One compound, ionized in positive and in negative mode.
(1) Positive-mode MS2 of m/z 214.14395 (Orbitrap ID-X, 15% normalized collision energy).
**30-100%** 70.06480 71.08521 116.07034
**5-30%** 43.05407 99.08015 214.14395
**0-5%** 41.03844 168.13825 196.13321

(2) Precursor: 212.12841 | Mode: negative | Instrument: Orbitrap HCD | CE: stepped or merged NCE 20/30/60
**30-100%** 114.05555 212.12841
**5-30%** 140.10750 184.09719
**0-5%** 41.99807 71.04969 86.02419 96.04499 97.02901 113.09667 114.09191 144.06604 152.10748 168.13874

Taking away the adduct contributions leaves 213.1367 from 214.14395 as [M+H]+, 213.1357 from 212.12841 as [M-H]-.
formula	C11H19NO3
fragments	from the [M+H]+ precursor, 116.07034 C5H10NO2+; 99.08015 C6H11O+; 71.08521 C5H11+; 70.06480 C4H8N+; 43.05407 C3H7+
smiles	CC(C)C(C)C(=O)NC1(C(=O)O)CCC1
name	1-(2,3-dimethylbutanamido)cyclobutane-1-carboxylic acid
